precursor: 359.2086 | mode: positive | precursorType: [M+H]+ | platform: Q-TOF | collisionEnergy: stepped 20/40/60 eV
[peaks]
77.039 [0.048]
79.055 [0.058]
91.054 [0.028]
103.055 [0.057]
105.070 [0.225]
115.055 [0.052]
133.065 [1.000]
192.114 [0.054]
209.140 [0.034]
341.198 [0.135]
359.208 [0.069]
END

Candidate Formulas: C19H26N4O3 (+2.3 ppm), C17H23FN8 (-4.6 ppm), C15H22N10O (+9.8 ppm); 44 CHNOPSFCl formulas within 10 ppm
Formula: C19H26N4O3
Rdbe: 9
Groups: amide; alcohol; benzene ring
Smiles: C(NC(=O)c1ccccc1CC)C1CC(c2nn(C)c(=O)n2C)CC1O
